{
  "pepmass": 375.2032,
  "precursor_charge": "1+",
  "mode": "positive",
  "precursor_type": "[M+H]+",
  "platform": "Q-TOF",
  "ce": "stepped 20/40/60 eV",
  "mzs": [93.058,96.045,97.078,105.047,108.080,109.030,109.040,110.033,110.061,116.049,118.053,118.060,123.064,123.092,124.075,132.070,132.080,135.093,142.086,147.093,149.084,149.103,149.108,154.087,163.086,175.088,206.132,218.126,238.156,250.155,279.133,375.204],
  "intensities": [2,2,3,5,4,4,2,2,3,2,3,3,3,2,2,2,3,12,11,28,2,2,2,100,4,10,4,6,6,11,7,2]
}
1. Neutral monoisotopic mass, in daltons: 374.1954
2. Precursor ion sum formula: C19H27N4O4+
3. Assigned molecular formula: C19H26N4O4
4. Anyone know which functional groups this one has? amide, lactam, methoxy, furan, pyrazole
5. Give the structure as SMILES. COCCN1C(=O)CC(CNC(=O)c2cocc2C)C1c1cnn(C)c1C
